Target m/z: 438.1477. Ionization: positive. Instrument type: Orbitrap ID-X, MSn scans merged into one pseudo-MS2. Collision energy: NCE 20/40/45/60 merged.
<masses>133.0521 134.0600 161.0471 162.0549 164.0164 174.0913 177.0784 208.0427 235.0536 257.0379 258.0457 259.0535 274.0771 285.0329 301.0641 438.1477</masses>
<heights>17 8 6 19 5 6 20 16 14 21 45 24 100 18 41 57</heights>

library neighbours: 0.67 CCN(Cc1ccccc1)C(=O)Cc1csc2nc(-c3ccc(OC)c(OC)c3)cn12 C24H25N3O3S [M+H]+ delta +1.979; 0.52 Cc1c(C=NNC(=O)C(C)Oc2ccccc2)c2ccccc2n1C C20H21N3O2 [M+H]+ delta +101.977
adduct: [M+H]+
neutral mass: 437.1409
formula: C23H23N3O4S
smiles: CCOc1ccccc1NC(=O)Cc1csc2nc(-c3ccc(OC)c(OC)c3)cn12
name: 2-[6-(3,4-DIMETHOXYPHENYL)IMIDAZO[2,1-B][1,3]THIAZOL-3-YL]-N-(2-ETHOXYPHENYL)ACETAMIDE
